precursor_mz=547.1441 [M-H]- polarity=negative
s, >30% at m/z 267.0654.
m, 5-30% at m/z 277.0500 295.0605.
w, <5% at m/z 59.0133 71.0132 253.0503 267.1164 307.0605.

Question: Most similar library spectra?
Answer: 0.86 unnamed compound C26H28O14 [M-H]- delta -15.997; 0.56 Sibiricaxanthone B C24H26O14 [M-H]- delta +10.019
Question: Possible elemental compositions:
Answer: C21H37ClO10S2 (-0.5 ppm), C25H23F3N4O7 (-0.9 ppm), C25H25N8O3PS (+1.1 ppm), C26H28O13 (-2.9 ppm), C17H30F2N6O8S2 (-3.8 ppm); 330 CHNOPSFCl formulas within 5 ppm
Question: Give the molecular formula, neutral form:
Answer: C26H28O13
Question: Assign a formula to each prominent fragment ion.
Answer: 295.0605 C17H11O5-, 277.0500 C17H9O4-, 267.0654 C16H11O4-
Question: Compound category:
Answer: Phenylpropanoids and polyketides > Isoflavonoids
Question: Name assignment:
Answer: Puerarin 6''-O-xyloside
Question: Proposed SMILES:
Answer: O=c1c(-c2ccc(O)cc2)coc2c(C3OC(COC4OCC(O)C(O)C4O)C(O)C(O)C3O)c(O)ccc12
Question: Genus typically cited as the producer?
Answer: Pueraria
Question: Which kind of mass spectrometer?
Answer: Orbitrap ID-X
Question: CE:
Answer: NCE 60
